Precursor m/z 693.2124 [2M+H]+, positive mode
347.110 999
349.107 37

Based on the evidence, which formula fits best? C14H22N2O4S2
Composition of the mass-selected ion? C28H45N4O8S4+
Number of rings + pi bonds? 5
Instrument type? Bruker timsTOF Pro 2
Which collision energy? 20 eV
CCS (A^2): 250.0
